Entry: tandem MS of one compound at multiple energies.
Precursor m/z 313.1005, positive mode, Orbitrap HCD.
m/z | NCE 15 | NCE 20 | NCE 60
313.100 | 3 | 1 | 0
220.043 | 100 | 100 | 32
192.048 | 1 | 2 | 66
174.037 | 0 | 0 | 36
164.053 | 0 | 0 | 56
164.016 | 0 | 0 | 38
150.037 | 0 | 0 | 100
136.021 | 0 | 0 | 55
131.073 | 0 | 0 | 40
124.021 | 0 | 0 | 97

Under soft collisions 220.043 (C11H10NO2S+) leads; under hard collisions 150.037 (C8H8NS+) leads.
- PRECURSOR_TYPE: [M+H]+
- Exercise: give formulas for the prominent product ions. 220.043 C11H10NO2S+, 192.048 C10H10NOS+, 174.037 C10H8NS+, 164.053 C9H10NS+, 164.016 C8H6NOS+, 150.037 C8H8NS+, 136.021 C7H6NS+, 131.073 C9H9N+
- Formula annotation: C17H16N2O2S
- Which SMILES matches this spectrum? O=C(CC1CSc2ccccc2NC1=O)Nc1ccccc1
